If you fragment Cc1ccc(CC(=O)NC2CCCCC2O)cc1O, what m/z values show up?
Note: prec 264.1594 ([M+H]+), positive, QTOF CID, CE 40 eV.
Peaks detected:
m/z 77.0391, h 10; m/z 79.0546, h 6; m/z 81.0704, h 23; m/z 91.0547, h 5; m/z 93.0704, h 3; m/z 98.0969, h 53; m/z 103.0548, h 7; m/z 116.1076, h 3; m/z 121.0651, h 100
